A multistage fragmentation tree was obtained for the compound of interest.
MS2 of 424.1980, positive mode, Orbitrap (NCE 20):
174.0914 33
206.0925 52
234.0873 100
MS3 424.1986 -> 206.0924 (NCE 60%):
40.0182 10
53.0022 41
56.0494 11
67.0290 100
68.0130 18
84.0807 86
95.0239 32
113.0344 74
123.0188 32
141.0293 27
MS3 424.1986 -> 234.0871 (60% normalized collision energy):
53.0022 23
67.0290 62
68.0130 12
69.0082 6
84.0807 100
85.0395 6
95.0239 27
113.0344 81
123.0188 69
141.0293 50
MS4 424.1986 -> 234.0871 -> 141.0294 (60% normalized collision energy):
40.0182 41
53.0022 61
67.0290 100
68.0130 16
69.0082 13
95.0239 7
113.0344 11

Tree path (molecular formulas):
C22H26N5O4+ -(C12H14N2O2)-> C10H12N3O2+
C22H26N5O4+ -(C11H14N2O)-> C11H12N3O3+
Question: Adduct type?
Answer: [M+H]+
Question: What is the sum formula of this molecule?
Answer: C22H25N5O4
Question: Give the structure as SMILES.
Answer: CC(=O)N1CCC(NC(=O)C2CCCCN2C(=O)c2ccc(=O)[nH]n2)c2ccccc21
